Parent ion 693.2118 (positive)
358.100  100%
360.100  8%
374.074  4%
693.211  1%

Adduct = [2M+Na]+
Neutral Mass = 335.1104
Formula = C16H18FN3O2S
Precursor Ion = C32H36F2N6NaO4S2+
Instrument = Bruker timsTOF Pro 2
Collision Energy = 20 eV
Ccs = 255.4
